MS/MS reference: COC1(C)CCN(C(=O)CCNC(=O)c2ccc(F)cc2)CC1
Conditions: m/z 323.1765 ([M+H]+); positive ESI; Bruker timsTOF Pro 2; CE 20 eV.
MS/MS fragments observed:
98.0973 66 C6H12N+
123.0248 11 C7H4FO+
130.1233 23 C7H16NO+
152.0516 8 C8H7FNO+
152.1077 10
184.1343 9 C10H18NO2+
194.0620 98 C10H9FNO2+
211.0888 2 C10H12FN2O2+
291.1509 100 C16H20FN2O2+
323.1774 35 C17H24FN2O3+
CCS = 180.1
